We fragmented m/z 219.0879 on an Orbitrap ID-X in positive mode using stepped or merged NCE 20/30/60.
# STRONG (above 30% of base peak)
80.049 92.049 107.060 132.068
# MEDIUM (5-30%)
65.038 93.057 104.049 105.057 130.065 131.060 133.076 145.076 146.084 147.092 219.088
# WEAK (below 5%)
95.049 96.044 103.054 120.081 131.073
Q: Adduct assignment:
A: [M+H]+
Q: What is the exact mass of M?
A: 218.0804
Q: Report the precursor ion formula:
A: C10H11N4O2+
Q: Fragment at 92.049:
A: C6H6N+
Q: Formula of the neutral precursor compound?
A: C10H10N4O2
Q: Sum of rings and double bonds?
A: 8
Q: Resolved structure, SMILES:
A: Cc1c(C(=O)O)nnn1Cc1ccncc1
